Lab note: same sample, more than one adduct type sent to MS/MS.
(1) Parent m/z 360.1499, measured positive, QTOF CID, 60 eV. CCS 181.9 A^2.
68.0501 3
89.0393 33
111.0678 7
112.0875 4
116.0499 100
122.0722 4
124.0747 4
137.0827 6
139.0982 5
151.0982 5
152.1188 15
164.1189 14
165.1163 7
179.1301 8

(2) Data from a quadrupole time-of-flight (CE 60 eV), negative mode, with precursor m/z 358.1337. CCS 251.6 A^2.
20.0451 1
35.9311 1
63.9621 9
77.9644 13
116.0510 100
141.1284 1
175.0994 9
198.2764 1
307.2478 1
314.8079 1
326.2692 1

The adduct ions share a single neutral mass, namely 359.1426 from 360.1499 as [M+H]+, 359.1410 from 358.1337 as [M-H]-.
formula	C17H21N5O2S
fragments	from the [M+H]+ precursor, 179.1301 C9H15N4+, 164.1189 C9H14N3+, 152.1188 C8H14N3+, 116.0499 C8H6N+, 89.0393 C7H5+
smiles	CC(C)c1nc2n(n1)CCCC2NS(=O)(=O)Cc1cccc(C#N)c1
